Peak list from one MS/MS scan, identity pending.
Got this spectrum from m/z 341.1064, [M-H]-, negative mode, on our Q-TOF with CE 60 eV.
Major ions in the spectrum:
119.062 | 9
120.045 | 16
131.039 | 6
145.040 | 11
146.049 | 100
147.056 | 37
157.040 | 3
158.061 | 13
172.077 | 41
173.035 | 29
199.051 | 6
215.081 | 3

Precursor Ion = C19H18ClN2O2-
Fragments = 173.035 C9H5N2O2-, 172.077 C11H10NO-, 158.061 C10H8NO-, 147.056 C8H7N2O-, 146.049 C8H6N2O-, 145.040 C8H5N2O-, 120.045 C7H6NO-, 119.062 C7H7N2-
Formula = C19H19ClN2O2
Smiles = CC(CC(=O)Nc1ccc2c(c1)CC(=O)N2)Cc1ccc(Cl)cc1
